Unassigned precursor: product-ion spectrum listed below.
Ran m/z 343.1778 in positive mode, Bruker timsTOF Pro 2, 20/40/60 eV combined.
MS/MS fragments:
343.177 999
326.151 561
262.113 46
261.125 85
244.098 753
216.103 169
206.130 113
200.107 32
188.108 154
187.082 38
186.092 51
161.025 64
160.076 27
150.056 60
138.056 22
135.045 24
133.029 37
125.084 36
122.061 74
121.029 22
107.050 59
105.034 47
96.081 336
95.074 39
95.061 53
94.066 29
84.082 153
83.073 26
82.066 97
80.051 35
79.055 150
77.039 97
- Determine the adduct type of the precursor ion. [M+H]+
- Determine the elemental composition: C18H22N4O3
- Output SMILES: Cc1cnn(C2CCCN(C(=O)COc3cccc(C(N)=O)c3)C2)c1
